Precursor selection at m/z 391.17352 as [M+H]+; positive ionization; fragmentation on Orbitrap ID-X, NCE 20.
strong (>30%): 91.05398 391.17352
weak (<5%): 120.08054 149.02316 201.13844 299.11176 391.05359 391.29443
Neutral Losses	C7H8 (toluene) to 299.11176
Formula	C20H21F3N4O
Groups	amide; tertiary amine; benzene ring; pyrrolidine; pyrimidine; trifluoromethyl
Smiles	Cc1nc(C(=O)N2CC3CN(Cc4ccccc4)CC3C2)cc(C(F)(F)F)n1
